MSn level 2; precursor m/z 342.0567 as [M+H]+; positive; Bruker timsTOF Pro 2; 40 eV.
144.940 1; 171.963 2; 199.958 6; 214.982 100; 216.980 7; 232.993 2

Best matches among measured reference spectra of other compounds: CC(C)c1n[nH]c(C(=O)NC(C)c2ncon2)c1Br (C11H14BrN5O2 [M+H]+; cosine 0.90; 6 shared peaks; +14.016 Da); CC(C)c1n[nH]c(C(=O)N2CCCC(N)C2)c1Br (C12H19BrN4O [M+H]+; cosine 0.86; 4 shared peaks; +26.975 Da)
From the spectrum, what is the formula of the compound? C12H16BrN5O2
Looking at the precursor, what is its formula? C12H17BrN5O2+
Structural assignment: CC(C)c1n[nH]c(C(=O)N(C)Cc2noc(C)n2)c1Br
